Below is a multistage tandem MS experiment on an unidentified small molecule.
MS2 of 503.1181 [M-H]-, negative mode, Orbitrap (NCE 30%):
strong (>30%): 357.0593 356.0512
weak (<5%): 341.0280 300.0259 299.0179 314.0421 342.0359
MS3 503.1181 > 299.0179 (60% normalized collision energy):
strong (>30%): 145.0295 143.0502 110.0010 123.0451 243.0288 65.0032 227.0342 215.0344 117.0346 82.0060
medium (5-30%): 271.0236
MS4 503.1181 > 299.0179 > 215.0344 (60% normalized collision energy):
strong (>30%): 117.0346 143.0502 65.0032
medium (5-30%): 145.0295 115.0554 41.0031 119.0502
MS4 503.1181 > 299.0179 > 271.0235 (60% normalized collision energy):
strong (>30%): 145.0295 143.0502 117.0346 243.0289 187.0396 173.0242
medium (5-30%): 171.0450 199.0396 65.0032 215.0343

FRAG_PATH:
C24H23O12- -(C9H16O5)-> C15H7O7- -(C3O3)-> C12H7O4-
C24H23O12- -(C9H16O5)-> C15H7O7- -(CO)-> C14H7O6-
{"formula": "C24H24O12", "smiles": "COc1cc(O)c2c(=O)c(OC3OC(C)C(O)C(O)C3O)c(-c3ccc(O)cc3)oc2c1OC(C)=O"}
